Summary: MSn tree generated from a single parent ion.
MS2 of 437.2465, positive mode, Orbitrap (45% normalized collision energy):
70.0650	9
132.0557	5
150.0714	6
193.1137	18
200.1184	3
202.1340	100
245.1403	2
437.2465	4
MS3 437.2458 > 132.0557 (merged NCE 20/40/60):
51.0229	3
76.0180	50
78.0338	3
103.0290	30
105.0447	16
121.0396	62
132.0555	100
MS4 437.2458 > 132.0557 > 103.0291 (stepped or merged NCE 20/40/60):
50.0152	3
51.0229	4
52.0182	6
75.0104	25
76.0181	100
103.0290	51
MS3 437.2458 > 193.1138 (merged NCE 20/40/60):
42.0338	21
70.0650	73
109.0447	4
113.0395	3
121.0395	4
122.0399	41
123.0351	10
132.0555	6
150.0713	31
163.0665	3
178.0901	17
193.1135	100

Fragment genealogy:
C24H30FN6O+ -(C17H24FN3O)-> C7H6N3+ -(CH3N)-> C6H3N2+
C24H30FN6O+ -(C13H16N4O)-> C11H14FN2+
Q: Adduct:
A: [M+H]+
Q: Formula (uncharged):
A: C24H29FN6O
Q: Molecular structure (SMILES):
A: CC1CCN(c2ccc(-c3noc(CN4CCN(c5ccccc5F)CC4)n3)cn2)CC1
